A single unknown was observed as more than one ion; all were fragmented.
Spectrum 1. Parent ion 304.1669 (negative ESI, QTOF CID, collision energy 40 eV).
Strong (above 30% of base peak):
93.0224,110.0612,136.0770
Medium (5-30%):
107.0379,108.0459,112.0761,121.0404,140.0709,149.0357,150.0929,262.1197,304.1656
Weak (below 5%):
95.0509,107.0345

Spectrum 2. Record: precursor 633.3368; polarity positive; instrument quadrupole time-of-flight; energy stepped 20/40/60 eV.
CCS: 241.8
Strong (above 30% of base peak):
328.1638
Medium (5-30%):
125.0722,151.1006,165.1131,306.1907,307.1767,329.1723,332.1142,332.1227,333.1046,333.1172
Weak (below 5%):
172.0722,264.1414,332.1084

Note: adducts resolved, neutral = 305.1742 from 304.1669 as [M-H]-, 305.1738 from 633.3368 as [2M+Na]+.
Give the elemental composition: C16H23N3O3. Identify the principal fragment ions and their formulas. from the [M-H]- precursor, 149.0357 C7H5N2O2-; 136.0770 C8H10NO-; 121.0404 C6H5N2O-; 110.0612 C6H8NO-; 93.0224 C5H3NO-. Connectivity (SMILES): CCCOc1cc(CNC(=O)C2CC(C)CC(=O)N2)ccn1.
